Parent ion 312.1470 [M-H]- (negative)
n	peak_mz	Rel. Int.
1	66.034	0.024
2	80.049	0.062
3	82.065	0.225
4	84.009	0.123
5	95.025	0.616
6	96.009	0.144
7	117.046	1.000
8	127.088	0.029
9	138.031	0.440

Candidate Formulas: C16H19N5O2 (+1.3 ppm), C13H20FN5O3 (-2.4 ppm), C15H23NO6 (+5.6 ppm), C14H18F3N5 (+9.1 ppm); 27 CHNOPSFCl formulas within 10 ppm
Formula: C16H19N5O2
Rdbe: 10
Smiles: CC(C)CC(C(N)=O)c1nc(Cn2cnc3ccccc32)no1
Instrument: Bruker timsTOF Pro 2
Collision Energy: 60 eV
Ccs: 179.7
